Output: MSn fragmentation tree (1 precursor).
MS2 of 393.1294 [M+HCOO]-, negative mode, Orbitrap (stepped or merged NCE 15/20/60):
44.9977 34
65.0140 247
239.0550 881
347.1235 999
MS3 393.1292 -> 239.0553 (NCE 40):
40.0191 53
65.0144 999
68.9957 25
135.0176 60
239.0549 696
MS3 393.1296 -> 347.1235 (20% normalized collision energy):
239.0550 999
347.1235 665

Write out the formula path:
C17H16F3N6O2- -(C7H10N2O2)-> C10H6F3N4-
C17H16F3N6O2- -(CH2O2)-> C16H14F3N6-
{"formula": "C16H15F3N6", "smiles": "Cc1c(CNc2cc(C(F)(F)F)nc(-c3cccnc3)n2)cnn1C"}
